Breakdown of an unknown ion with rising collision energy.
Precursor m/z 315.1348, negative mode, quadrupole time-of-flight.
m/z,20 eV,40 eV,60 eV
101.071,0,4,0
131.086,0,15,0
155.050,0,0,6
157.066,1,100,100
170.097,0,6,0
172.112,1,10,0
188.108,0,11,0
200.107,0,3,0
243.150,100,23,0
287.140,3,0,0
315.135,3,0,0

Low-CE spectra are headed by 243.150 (C15H19N2O-); high-CE spectra are headed by 157.066 (C11H9O-).
{"adduct": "[M-H]-", "formula": "C17H20N2O4", "smiles": "O=C(O)C(=O)N1CCN(C(=O)Cc2ccc3c(c2)CCC3)CC1"}
